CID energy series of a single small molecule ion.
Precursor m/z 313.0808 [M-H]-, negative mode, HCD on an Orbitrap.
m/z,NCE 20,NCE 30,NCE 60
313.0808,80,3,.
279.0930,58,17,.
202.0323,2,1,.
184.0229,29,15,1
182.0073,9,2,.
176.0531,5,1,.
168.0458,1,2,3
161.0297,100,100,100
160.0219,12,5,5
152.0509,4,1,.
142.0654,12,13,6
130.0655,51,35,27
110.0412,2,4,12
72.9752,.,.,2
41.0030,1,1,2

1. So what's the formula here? C17H15FN2OS
2. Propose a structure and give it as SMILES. Cc1[nH]c2ccccc2c1SCC(=O)Nc1ccc(F)cc1
